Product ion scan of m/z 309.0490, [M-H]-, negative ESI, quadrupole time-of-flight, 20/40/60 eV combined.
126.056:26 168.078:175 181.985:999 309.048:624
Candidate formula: C12H14N4O2S2. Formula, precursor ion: C12H13N4O2S2-. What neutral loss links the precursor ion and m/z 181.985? C6H9NO2. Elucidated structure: NC(=O)CCCCC(=O)Nc1nc(-c2cccs2)ns1.
